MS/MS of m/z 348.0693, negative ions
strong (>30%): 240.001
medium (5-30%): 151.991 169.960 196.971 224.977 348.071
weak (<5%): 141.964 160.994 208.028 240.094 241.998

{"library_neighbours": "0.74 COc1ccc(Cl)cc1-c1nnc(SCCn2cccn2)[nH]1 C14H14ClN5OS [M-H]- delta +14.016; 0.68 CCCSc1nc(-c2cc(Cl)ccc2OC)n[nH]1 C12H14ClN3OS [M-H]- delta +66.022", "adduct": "[M-H]-", "neutral_mass": "349.0764", "formula": "C15H16ClN5OS", "groups": "methoxy, thioether, benzene ring, pyrazole, aryl chloride", "smiles": "COc1ccc(Cl)cc1-c1nnc(SCCc2ccnn2C)[nH]1", "instrument": "Bruker timsTOF Pro 2", "collision_energy": "20/40/60 eV combined", "ccs": "182.4"}
